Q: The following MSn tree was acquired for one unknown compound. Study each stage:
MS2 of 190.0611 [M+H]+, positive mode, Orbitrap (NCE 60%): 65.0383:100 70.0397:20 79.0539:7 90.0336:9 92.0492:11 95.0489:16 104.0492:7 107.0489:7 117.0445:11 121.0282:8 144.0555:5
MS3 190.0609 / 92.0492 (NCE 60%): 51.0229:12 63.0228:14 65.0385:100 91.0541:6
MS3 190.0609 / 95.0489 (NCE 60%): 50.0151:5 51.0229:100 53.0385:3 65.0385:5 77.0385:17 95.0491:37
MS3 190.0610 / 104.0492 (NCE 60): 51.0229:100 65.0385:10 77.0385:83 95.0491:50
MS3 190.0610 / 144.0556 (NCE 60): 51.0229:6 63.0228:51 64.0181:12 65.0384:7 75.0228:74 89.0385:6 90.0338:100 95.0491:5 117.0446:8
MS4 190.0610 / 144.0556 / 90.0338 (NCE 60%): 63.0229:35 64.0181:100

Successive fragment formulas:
C9H8N3O2+, minus C3HN3O gives C6H7O+
C9H8N3O2+, minus CH2O2 gives C8H6N3+, minus C2H2N2 gives C6H4N+
- Elemental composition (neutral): C9H7N3O2
- Any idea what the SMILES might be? O=C(O)c1cccc(-n2cncn2)c1
